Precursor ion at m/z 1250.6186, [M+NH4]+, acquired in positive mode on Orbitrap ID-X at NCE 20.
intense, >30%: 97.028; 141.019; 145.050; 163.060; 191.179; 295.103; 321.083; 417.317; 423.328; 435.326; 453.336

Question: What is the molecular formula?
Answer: C59H92O27
Question: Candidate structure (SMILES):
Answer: CC=C(C)C(=O)OC1C(OC(C)=O)C2(CO)C(CC1(C)C)C1=CCC3C4(C)CCC(OC5OC(C(=O)O)C(O)C(OC6OCC(O)C(OC7OCC(O)C(O)C7O)C6O)C5OC5OC(CO)C(O)C(O)C5O)C(C)(C)C4CCC3(C)C1(C)C(O)C2O
